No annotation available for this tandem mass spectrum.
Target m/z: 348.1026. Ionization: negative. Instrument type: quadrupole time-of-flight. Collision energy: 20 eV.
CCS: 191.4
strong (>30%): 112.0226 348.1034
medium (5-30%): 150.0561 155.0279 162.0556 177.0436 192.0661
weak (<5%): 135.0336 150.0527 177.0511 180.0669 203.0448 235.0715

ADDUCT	[M-H]-
FORMULA	C16H19N3O4S
SMILES	C(NC(=O)c1cnc(CC)s1)c1ccc(OCC(N)=O)c(OC)c1
